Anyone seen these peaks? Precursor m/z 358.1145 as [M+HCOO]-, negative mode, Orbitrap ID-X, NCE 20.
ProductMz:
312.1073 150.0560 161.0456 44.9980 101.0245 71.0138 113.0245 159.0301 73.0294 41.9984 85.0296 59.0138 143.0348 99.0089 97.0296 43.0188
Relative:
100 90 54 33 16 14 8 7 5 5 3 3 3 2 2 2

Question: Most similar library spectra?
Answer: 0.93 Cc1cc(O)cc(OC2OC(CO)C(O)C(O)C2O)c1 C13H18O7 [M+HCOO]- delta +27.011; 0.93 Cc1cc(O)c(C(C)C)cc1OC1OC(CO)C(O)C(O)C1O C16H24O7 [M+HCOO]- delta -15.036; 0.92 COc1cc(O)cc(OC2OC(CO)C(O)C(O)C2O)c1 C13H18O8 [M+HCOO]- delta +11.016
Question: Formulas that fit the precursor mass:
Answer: C14H19NO7 (+0.5 ppm), C10H16ClN9O (-1.1 ppm), C12H19ClF3N3O (-1.8 ppm), C8H20FN7OS2 (+2.6 ppm), C13H14F3N5O (+4.0 ppm); 19 CHNOPSFCl formulas within 5 ppm
Question: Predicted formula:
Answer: C14H19NO7
Question: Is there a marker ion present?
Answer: 113.0245 = hexuronic-acid or hexose ring fragment; 59.0138 = acetate or sugar cross-ring ion; 41.9984 = cyanate
Question: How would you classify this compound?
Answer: Lipids and lipid-like molecules > Fatty Acyls > Fatty acyl glycosides
Question: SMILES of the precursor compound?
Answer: OCC1OC(OC(C(N)=O)c2ccccc2)C(O)C(O)C1O
